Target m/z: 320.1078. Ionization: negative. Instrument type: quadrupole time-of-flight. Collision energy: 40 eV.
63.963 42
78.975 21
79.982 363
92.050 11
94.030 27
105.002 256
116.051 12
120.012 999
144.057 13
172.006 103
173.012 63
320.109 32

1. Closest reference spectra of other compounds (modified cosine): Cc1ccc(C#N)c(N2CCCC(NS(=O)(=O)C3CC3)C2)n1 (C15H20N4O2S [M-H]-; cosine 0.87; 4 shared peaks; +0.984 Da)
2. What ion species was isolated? [M-H]-
3. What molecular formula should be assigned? C15H19N3O3S
4. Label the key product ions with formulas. 172.006 C6H6NO3S-; 120.012 C3H6NO2S-; 105.002 C3H5O2S-; 79.982 H2NO2S-; 63.963 O2S-
5. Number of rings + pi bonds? 8
6. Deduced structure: O=C1CC(NS(=O)(=O)C2CC2)C(c2cccnc2)N1C1CC1
